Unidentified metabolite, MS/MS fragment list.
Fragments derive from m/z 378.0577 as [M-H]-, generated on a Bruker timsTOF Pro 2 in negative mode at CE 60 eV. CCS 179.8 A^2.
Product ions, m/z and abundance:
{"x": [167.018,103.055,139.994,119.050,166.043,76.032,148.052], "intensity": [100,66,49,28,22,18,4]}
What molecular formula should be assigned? C18H18ClNO4S. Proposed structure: C(CC(=O)O)c1ccc(S(=O)(=O)N2CCCc3cc(Cl)ccc32)cc1. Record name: 3-{4-[(6-chloro-1,2,3,4-tetrahydroquinolin-1-yl)sulfonyl]phenyl}propanoic acid.
